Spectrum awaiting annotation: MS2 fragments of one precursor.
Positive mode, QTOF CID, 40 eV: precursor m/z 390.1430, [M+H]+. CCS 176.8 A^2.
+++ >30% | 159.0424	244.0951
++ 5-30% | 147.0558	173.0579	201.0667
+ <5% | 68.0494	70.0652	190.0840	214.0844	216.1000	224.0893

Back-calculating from [M+H]+, 390.1430 - 1.0073 yields a neutral mass of 389.1357 Da.
Accurate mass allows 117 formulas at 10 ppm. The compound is C20H18F3N3O2 (+1.6 ppm, 12 rings plus double bonds).
Observed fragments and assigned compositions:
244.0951 C12H13F3NO+, loss of C8H6N2O
214.0844 C11H11F3N+, loss of C9H8N2O2
201.0667 C11H9N2O2+, loss of C9H10F3N
173.0579 C9H8F3+, loss of C11H11N3O2
159.0424 C8H6F3+, loss of C12H13N3O2
147.0558 C8H7N2O+, loss of C12H12F3NO
70.0652 C4H8N+, loss of C16H11F3N2O2
Answer: C20H18F3N3O2, CN(Cc1ccc(C(F)(F)F)cc1)C(=O)CCn1cnc2ccccc2c1=O
